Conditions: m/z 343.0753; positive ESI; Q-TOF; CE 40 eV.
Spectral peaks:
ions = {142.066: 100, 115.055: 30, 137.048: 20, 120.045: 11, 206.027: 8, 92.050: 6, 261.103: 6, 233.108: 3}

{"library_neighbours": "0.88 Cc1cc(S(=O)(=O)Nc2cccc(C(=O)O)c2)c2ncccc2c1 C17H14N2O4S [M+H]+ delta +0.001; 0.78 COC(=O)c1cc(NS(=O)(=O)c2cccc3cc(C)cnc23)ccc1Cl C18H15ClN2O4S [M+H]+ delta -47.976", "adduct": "[M+H]+", "candidate_formulas": "C17H14N2O4S (+1.7 ppm), C22H11FO3 (-3.5 ppm), C11H19ClN2O6S (+8.2 ppm); 107 CHNOPSFCl formulas within 10 ppm", "formula": "C17H14N2O4S", "fragments": "142.066 C10H8N+, 137.048 C7H7NO2+, 120.045 C7H6NO+", "smiles": "Cc1cnc2c(S(=O)(=O)Nc3cccc(C(=O)O)c3)cccc2c1"}
